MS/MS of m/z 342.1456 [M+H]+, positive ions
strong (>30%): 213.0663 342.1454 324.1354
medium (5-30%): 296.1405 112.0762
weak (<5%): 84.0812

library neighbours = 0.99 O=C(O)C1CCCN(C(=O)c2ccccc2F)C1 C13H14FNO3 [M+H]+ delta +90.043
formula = C18H19N3O4
neutral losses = H2O (water) to 324.1354; CH2O2 (formic acid (or H2O + CO)) to 296.1405
diagnostic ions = 84.0812 = tetrahydropyridinium (piperidine type)
smiles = O=C(O)C1CCCN(C(=O)c2ccc(-c3nc(C4CC4)no3)cc2)C1
instrument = Bruker timsTOF Pro 2
collision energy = 20 eV
ccs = 186.2
